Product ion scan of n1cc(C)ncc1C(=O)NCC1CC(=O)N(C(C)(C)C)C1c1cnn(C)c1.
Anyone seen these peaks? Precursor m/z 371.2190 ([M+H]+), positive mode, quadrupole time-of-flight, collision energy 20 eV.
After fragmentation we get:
strong (>30%): 178.098 234.161
medium (5-30%): 150.067 166.098 222.160 371.219
weak (<5%): 161.072 298.129 315.155
CCS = 190.8
